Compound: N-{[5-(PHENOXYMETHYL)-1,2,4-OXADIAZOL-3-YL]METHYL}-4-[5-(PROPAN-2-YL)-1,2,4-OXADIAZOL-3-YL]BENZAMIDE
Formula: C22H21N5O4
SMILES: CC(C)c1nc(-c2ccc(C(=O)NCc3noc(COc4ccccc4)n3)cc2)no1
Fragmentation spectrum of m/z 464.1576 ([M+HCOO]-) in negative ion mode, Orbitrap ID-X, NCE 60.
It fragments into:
mzs = np.array([44.9977, 93.0339, 117.0452, 175.0503])
intensities = np.array([100, 52, 60, 35])
